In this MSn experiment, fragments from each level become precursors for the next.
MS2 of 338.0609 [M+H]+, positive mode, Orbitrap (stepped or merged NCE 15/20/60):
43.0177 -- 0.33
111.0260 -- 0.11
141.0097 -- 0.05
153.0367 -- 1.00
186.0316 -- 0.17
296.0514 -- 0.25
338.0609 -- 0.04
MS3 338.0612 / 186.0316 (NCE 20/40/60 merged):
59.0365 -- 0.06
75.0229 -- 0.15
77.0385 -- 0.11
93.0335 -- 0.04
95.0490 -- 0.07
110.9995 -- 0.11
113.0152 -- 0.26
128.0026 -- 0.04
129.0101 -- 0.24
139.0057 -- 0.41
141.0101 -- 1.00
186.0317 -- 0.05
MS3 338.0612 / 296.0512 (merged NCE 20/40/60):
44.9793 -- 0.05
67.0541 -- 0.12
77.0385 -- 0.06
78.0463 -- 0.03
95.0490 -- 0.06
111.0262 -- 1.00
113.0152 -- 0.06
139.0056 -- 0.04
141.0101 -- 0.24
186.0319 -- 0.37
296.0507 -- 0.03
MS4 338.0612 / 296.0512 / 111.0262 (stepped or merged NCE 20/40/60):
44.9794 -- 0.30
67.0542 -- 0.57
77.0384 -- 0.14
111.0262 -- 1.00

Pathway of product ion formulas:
C16H17ClNO3S+, minus C8H8OS gives C8H9ClNO2+
C16H17ClNO3S+, minus C2H2O gives C14H15ClNO2S+, minus C8H8ClNO2 gives C6H7S+
{"formula": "C16H16ClNO3S", "smiles": "c1(C(C)=O)ccc(CCNC(=O)COc2ccc(Cl)cc2)s1"}
